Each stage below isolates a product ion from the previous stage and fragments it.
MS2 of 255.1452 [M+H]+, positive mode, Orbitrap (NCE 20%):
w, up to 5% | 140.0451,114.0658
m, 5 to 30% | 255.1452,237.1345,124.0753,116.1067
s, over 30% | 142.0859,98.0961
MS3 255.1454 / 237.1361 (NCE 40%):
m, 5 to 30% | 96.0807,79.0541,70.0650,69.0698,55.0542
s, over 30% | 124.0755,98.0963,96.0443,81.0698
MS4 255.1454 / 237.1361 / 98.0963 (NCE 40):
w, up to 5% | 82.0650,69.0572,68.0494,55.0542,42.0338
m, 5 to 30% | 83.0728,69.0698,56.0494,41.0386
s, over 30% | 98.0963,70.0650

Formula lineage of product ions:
C11H19N4O3+, minus H2O gives C11H17N4O2+, minus C5H5N3O2 gives C6H12N+
{"formula": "C11H18N4O3", "smiles": "Cc1nc(CNC(=O)N2CCCC(C)(O)C2)no1"}
